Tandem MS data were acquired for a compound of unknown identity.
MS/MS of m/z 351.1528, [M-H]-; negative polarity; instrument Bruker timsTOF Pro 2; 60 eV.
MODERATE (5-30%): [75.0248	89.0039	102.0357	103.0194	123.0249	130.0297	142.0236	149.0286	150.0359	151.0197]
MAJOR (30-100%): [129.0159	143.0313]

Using [M-H]-, the arithmetic 351.1528 + 1.0073 gives 352.1601 Da for M.
Accurate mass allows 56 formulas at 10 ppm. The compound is C18H22F2N2O3 (+0.6 ppm, 8 rings plus double bonds).
Explained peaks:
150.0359 C8H5FNO-, loss of C10H16FNO2
149.0286 C8H4FNO-, loss of C10H17FNO2
143.0313 C7H5F2O-, loss of C11H16N2O2
142.0236 C7H4F2O-, loss of C11H17N2O2
130.0297 C8H4NO-, loss of C10H17F2NO2
129.0159 C6H3F2O-, loss of C12H18N2O2
123.0249 C7H4FO-, loss of C11H17FN2O2
103.0194 C7H3O-, loss of C11H18F2N2O2
89.0039 C6HO-, loss of C12H20F2N2O2
Bond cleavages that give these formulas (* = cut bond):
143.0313 *COc1cc(F)cc(F)c1*
142.0236 *COc1cc(F)cc(F)c1*
129.0159 *Oc1cc(F)cc(F)c1*
The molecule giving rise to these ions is CCCC(=O)N1CCC(C(=O)NC2COc3cc(F)cc(F)c32)CC1 (C18H22F2N2O3).
